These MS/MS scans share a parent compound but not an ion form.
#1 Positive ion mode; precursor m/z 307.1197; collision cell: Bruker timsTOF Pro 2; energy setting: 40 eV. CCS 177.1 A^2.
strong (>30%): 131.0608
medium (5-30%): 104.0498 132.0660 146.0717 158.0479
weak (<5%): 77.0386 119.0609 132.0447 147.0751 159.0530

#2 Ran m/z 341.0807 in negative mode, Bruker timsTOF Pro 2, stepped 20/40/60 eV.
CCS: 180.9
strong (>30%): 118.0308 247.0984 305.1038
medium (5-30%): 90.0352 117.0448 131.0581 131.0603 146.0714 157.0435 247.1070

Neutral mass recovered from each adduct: 306.1124 from 307.1197 as [M+H]+, 306.1113 from 341.0807 as [M+Cl]-.
From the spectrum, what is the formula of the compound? C17H14N4O2
Fragmentation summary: from the [M+Cl]- precursor, 305.1038 C17H13N4O2-; 146.0714 C8H8N3-; 131.0603 C8H7N2-; 118.0308 C7H4NO-; 117.0448 C7H5N2-
Annotated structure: N#Cc1ccc(OCC(=O)NCc2nc3ccccc3[nH]2)cc1
